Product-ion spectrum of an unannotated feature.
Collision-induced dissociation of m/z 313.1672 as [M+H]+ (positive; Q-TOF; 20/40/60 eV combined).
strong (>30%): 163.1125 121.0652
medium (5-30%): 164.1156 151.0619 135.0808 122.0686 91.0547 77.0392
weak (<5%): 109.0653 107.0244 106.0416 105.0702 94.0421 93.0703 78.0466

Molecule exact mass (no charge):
312.1586
Which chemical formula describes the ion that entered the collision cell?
C17H21N4O2+
Precursor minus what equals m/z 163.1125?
C6H6N4O
Composition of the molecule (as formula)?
C17H20N4O2
In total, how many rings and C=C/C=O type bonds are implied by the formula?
10
In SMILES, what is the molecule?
c1(C(Nc2ncnc3onc(C)c23)C(C)C)ccc(OC)cc1
